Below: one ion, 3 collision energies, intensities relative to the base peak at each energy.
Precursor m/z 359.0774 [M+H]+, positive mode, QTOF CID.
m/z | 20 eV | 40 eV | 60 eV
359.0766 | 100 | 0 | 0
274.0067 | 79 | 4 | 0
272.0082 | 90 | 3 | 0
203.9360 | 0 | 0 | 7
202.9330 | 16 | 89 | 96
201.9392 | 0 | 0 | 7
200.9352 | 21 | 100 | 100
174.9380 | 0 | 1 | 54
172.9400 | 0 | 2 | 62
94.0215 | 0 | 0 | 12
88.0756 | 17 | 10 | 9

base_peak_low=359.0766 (C15H21BrFN2O2+); base_peak_high=200.9352 (C7H3BrFO+)
Q: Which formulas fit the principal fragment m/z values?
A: 272.0082 C11H12BrFNO+, 200.9352 C7H3BrFO+, 172.9400 C6H3BrF+, 94.0215 C6H3F+, 88.0756 C4H10NO+
Q: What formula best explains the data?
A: C15H20BrFN2O2
Q: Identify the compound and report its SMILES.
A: CC(C)(CNC(=O)c1ccc(F)cc1Br)N1CCOCC1
